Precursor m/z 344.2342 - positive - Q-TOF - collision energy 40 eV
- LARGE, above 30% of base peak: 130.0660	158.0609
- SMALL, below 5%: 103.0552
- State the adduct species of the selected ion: [M+H]+
- Anyone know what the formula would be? C20H29N3O2
- Which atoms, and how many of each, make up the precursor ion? C20H30N3O2+
- What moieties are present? amide; alcohol; tertiary amine; benzene ring; indole; piperazine
- What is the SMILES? Cn1ccc2c(C(=O)N3CCN(CC(O)C(C)(C)C)CC3)cccc21
